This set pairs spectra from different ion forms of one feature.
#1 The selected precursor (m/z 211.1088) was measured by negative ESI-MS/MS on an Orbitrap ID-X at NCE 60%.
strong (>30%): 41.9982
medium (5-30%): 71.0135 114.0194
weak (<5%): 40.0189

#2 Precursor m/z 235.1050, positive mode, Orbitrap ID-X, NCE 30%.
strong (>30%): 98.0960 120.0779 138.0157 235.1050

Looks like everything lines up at 212.1161 from 211.1088 as [M-H]-; 212.1158 from 235.1050 as [M+Na]+ neutral.
Proposed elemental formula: C10H16N2O3
Give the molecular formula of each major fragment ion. from the [M-H]- precursor, 114.0194 C4H4NO3-; 71.0135 C3H3O2-; 41.9982 CNO-; 40.0189 C2H2N-
What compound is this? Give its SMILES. CC(NC(=O)N1CC2CCC1C2)C(=O)O
